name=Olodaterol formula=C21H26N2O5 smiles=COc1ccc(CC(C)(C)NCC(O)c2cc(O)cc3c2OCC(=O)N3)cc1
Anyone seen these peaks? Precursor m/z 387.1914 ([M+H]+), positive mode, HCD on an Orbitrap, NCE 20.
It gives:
ABUNDANT (> 30 %): 163.1114 / 207.0761
LESS ABUNDANT (5–30 %): 225.0867 / 387.1905
LOW ABUNDANCE (≤ 5 %): 121.0646
